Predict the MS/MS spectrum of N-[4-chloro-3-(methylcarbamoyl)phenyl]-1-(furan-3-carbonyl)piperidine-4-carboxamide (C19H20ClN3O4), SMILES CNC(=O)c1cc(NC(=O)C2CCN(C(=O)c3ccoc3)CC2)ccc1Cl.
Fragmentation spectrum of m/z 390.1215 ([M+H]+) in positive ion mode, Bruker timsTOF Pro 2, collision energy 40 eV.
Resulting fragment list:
94.0660;23
95.0135;1000
124.0403;55
154.0068;25
176.0716;55
178.0872;308
185.0479;81
206.0818;27
235.0636;52
248.0110;55
248.0480;23
278.1064;39
359.0804;343
Ion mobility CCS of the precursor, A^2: 180.7
